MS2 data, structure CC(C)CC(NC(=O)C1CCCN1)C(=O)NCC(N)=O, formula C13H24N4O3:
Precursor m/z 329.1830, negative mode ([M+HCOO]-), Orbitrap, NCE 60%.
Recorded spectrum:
m/z,relative abundance [%],assignment
186.1242,20,C8H16N3O2-
168.1138,31,C8H14N3O-
151.0871,33,C8H11N2O-
113.0716,81,C5H9N2O-
82.0657,20,C5H8N-
73.0402,87,C2H5N2O-
44.9977,93,
41.9981,100,CNO-
